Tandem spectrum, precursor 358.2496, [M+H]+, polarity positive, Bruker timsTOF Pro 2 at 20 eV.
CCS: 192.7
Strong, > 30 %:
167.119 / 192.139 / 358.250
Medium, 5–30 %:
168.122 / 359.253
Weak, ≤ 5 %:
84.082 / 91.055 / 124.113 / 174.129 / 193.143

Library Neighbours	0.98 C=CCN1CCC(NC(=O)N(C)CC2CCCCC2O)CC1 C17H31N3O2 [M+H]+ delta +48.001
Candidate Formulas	C21H31N3O2 (+1.9 ppm), C11H32FN9OS (-3.2 ppm), C18H35ClF3N (+3.7 ppm), C18H35N3O2S (-7.5 ppm); 22 CHNOPSFCl formulas within 10 ppm
Formula	C21H31N3O2
Fragments	192.139 C12H18NO+; 167.119 C9H15N2O+
Diagnostic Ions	84.082 = tetrahydropyridinium (piperidine type)
Name	4-(benzyloxy)-N-(1-cyclopropylpiperidin-4-yl)piperidine-1-carboxamide
Smiles	O=C(NC1CCN(C2CC2)CC1)N1CCC(OCc2ccccc2)CC1
